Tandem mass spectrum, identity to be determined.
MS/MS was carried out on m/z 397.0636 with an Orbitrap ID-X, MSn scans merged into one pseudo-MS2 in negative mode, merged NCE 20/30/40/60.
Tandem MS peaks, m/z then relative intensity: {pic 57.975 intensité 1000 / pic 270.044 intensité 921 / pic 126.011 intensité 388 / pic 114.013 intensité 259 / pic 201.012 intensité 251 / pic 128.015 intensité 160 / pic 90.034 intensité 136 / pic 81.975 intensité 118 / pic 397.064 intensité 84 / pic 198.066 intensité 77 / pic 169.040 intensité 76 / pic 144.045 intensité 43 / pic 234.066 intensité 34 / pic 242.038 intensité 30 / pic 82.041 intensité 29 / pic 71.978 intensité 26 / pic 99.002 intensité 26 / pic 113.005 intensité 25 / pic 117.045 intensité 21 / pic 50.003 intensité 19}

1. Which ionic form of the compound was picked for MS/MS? [M-H]-
2. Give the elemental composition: C18H15ClN6OS
3. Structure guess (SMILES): Cc1nnc(SCc2nc3ccccc3c(=O)n2-c2ccccc2Cl)n1N
